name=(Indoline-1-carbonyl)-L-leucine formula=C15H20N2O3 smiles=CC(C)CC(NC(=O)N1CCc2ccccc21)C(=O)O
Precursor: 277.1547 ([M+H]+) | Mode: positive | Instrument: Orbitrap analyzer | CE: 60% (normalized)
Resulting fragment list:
> 30 %: 128.0490 [C9H6N+], 146.0596 [C9H8NO+]
5–30 %: 91.0538 [C7H7+], 118.0647 [C8H8N+]
≤ 5 %: 86.0960 [C5H12N+]
